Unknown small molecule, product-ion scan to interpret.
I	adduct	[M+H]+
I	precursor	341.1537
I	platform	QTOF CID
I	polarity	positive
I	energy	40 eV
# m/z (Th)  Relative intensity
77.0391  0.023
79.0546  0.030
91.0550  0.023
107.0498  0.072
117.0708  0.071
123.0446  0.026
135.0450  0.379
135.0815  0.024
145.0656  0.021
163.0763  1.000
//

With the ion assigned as [M+H]+, the free molecule has mass 341.1537 - 1.0073 = 340.1464.
Mass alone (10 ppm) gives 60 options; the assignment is C16H24N2O4S, error +2.2 ppm, RDBE 6.
So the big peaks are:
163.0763 C10H11O2+, loss of C6H14N2O2S
135.0450 C8H7O2+, loss of C8H18N2O2S
117.0708 C9H9+, loss of C7H16N2O4S
107.0498 C7H7O+, loss of C9H18N2O3S
Proposed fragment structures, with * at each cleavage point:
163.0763 *Cc1cccc2c1OCCCO2
Record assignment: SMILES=CS(=O)(=O)N1CCCC(NCc2cccc3c2OCCCO3)C1; formula=C16H24N2O4S
